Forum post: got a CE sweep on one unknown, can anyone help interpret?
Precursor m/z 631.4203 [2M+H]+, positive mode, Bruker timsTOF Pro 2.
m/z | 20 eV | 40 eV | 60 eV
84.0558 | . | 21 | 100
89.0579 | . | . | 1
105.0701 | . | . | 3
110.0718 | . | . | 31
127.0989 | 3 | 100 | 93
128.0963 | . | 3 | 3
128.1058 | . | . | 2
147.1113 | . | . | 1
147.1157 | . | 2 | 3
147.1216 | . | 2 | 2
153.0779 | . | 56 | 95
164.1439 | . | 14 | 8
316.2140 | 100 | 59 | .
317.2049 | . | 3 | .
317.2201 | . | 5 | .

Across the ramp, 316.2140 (C17H26N5O+) is the base peak at the low end and 84.0558 (C3H6N3+) at the high end.
formula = C17H25N5O
smiles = Cc1ccccc1C(C)(C)CNC(=O)NC(C)c1nncn1C
